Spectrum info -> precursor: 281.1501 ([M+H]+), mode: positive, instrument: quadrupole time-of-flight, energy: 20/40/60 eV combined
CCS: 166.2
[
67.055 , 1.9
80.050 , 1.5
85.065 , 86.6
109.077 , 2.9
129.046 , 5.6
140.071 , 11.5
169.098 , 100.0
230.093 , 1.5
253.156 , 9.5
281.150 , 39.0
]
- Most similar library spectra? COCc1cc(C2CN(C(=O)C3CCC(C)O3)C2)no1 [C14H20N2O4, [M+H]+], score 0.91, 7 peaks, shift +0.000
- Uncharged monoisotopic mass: 280.1423
- Which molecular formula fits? C14H20N2O4
- Annotated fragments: 253.156 C13H21N2O3+; 169.098 C8H13N2O2+; 140.071 C7H10NO2+; 129.046 C8H5N2+; 85.065 C5H9O+
- Propose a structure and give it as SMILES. COCc1cc(C2CN(C(=O)C3OCCC3C)C2)no1
- Molecule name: rac-5-(methoxymethyl)-3-{1-[(2R,3S)-3-methyloxolane-2-carbonyl]azetidin-3-yl}-1,2-oxazole
